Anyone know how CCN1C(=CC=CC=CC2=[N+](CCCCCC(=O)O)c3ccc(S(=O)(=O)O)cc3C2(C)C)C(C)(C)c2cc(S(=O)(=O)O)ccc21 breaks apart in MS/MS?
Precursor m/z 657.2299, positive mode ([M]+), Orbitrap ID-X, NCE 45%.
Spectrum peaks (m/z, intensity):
252.0692 Th, 1000 / 338.1064 Th, 436 / 302.0854 Th, 375 / 278.0853 Th, 361 / 318.0793 Th, 238 / 69.0695 Th, 227 / 318.1173 Th, 223 / 238.0537 Th, 200
